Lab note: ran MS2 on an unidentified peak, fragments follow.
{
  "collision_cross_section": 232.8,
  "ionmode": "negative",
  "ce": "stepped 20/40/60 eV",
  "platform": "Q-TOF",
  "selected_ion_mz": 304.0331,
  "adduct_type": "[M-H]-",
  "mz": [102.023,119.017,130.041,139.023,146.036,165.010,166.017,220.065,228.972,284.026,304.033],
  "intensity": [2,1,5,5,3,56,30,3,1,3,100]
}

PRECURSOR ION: C11H12ClFN3O2S-
FRAGMENTS: 284.026 C11H11ClN3O2S-, 166.017 C7H5ClN3-, 139.023 C4H8FO2S-, 130.041 C7H4N3-
FORMULA: C11H13ClFN3O2S
RDBE: 6
GROUPS: aniline nitrogen; sulfonamide; benzene ring; pyrazole; aryl chloride
SMILES: O=S(=O)(CCCCF)Nc1ccc(Cl)c2cn[nH]c12
